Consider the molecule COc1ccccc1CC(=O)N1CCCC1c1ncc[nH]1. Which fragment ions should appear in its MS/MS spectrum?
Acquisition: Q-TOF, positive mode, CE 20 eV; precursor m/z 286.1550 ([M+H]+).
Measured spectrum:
69.046 <0.12> C3H5N2+
70.066 <0.04> C4H8N+
121.075 <0.51> C7H9N2+
138.103 <0.61> C7H12N3+
286.156 <1.00> C16H20N3O2+
